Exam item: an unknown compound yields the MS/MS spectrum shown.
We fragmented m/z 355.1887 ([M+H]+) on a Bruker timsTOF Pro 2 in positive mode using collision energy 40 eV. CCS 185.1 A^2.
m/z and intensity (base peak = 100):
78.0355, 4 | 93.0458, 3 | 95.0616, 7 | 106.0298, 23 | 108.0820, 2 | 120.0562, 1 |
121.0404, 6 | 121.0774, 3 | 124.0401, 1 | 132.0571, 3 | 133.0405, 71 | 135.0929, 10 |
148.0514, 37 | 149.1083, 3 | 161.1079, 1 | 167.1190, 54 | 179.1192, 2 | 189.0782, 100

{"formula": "C18H22N6O2", "groups": "aniline nitrogen; pyridine; pyrazole", "smiles": "Cc1noc(-c2cccnc2NCC2CCCOC2c2cnn(C)c2)n1"}
